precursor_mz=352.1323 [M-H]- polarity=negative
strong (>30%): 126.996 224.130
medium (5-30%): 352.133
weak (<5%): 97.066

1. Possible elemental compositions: C18H24ClNO4 (+0.5 ppm), C8H22ClF2N7O4 (+1.7 ppm), C16H29ClFNS2 (-5.2 ppm), C13H21F6NO3 (-8.5 ppm); 66 CHNOPSFCl formulas within 10 ppm
2. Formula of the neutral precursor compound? C18H24ClNO4
3. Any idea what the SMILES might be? CC(C)(CC(=O)O)CC(=O)N1CCC(Oc2ccccc2Cl)CC1
4. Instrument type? Bruker timsTOF Pro 2
5. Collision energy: stepped 20/40/60 eV
6. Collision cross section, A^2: 183.9
